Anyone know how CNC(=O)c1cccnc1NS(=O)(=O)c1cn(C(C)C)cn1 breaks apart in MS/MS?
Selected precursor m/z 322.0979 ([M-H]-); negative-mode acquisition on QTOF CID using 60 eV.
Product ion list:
91.031 100; 109.077 33; 157.052 17; 118.041 14; 133.028 12; 93.046 11; 108.069 10; 148.052 10; 92.025 9; 109.040 9; 94.054 8; 121.041 8; 65.015 5; 82.017 5; 67.031 4; 131.048 3
